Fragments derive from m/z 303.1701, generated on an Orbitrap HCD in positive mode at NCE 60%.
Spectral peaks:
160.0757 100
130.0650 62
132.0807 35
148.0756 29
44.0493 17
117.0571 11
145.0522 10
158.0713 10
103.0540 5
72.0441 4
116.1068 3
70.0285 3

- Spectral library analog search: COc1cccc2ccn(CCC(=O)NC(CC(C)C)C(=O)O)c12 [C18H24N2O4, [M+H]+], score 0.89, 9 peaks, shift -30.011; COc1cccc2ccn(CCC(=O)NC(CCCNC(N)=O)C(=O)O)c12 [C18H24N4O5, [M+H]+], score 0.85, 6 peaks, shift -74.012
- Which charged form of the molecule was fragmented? [M+H]+
- Monoisotopic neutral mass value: 302.1630
- Formula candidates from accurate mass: C15H24F2N2S (0.0 ppm), C17H22N2O3 (-0.7 ppm), C13H26F3O2P (+1.9 ppm), C12H22F4N2O2 (+3.6 ppm); 13 CHNOPSFCl formulas within 5 ppm
- Proposed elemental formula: C17H22N2O3
- Predicted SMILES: COc1cccc2[nH]cc(CC(=O)N3CCOCC3(C)C)c12
